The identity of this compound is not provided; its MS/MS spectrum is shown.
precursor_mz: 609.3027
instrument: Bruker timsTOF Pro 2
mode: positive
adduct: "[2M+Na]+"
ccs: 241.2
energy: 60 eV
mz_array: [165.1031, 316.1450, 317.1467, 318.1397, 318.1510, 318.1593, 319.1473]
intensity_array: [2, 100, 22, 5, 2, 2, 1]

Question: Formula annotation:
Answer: C15H23N3OS
Question: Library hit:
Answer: N-cyclopentyl-N-methyl-2-(2-methyl-1,3-thiazol-4-yl)pyrrolidine-1-carboxamide
Question: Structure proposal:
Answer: Cc1nc(C2CCCN2C(=O)N(C)C2CCCC2)cs1
